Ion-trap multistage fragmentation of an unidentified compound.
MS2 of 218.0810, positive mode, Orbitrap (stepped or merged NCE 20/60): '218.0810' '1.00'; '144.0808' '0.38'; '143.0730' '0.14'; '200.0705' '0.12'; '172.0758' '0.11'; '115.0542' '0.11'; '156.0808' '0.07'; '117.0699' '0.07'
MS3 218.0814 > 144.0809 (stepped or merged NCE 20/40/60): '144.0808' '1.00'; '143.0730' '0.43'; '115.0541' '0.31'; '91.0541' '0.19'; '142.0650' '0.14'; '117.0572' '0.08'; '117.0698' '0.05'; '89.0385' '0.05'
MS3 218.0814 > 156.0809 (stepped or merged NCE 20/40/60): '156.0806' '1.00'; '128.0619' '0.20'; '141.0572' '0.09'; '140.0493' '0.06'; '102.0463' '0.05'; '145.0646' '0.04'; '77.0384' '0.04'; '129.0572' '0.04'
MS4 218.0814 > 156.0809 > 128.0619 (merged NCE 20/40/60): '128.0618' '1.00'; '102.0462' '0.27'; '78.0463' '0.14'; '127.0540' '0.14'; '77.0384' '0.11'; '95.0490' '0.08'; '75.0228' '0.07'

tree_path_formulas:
C12H12NO3+ -(C2H2O3)-> C10H10N+
C12H12NO3+ -(CH2O3)-> C11H10N+ -(CH2N)-> C10H8+
Precursor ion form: [M+H]+
From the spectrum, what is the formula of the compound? C12H11NO3
Which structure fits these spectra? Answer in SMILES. c1(=O)c(C(=O)O)c[nH]c2c(C)cc(C)cc12
